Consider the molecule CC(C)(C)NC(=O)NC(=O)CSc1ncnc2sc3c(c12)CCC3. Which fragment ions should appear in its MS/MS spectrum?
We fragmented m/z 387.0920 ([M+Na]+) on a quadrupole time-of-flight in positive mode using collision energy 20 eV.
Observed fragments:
**s (> 30 %)** 270.998 [C11H8N2NaOS2+], 387.094 [C16H20N4NaO2S2+]
**m (5–30 %)** 249.016 [C11H9N2OS2+], 288.024 [C11H11N3NaOS2+]
Ion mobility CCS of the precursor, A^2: 199.0
